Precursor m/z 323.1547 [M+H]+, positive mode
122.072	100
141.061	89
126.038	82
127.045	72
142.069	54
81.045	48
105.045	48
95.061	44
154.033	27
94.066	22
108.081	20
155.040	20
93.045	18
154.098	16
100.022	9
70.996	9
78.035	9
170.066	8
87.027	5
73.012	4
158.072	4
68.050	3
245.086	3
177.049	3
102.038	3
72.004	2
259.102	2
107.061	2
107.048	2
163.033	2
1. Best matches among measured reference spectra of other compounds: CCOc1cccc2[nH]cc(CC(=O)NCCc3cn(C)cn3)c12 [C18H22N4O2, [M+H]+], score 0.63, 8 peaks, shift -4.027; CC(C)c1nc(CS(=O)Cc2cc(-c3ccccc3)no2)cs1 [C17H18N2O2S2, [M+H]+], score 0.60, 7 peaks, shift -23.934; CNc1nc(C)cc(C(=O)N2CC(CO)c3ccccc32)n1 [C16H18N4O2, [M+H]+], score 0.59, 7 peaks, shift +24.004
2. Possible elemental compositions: C16H28Cl2O2 (+2.4 ppm), C15H22N4O2S (+3.3 ppm), C14H24ClFN2O3 (+4.6 ppm); 38 CHNOPSFCl formulas within 10 ppm
3. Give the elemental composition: C15H22N4O2S
4. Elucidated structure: COCc1nc(C)cc(NC(CO)c2csc(C(C)C)n2)n1
5. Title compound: 2-{[2-(methoxymethyl)-6-methylpyrimidin-4-yl]amino}-2-[2-(propan-2-yl)-1,3-thiazol-4-yl]ethan-1-ol
6. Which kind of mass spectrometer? Bruker timsTOF Pro 2
7. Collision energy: 60 eV
8. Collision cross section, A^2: 184.2
